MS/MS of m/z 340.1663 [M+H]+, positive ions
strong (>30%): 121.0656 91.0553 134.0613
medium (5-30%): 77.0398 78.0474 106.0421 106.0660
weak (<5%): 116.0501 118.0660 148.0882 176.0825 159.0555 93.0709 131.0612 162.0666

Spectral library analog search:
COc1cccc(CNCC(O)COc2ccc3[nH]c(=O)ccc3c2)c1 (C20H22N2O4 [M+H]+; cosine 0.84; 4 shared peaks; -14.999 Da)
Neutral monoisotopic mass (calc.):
339.1583
Molecular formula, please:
C19H21N3O3
Which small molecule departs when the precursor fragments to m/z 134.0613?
C11H14N2O2
Which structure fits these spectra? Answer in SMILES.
COc1cccc(COc2cccc(NCc3noc(C)n3)c2C)c1
Instrument:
Bruker timsTOF Pro 2
Which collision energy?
60 eV
Collision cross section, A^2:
189.5
